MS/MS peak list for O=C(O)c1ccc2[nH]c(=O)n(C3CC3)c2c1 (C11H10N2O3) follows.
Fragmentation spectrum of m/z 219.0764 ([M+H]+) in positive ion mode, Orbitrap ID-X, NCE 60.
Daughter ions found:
41.038	27
92.049	60
105.044	22
117.044	22
119.060	100
151.050	20
161.034	27
163.050	44
